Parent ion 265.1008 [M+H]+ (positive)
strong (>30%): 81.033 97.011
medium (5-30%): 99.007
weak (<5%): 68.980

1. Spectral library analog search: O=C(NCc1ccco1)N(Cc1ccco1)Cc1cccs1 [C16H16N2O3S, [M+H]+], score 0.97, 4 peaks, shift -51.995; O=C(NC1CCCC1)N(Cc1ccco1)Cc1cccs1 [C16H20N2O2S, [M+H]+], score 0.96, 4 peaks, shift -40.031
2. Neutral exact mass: 264.0932
3. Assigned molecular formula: C13H16N2O2S
4. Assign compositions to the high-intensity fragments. 97.011 C5H5S+; 81.033 C5H5O+
5. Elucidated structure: c1ccc(CN(Cc2cccs2)C(=O)NCC)o1
6. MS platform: Bruker timsTOF Pro 2
7. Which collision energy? 60 eV
8. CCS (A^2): 154.8
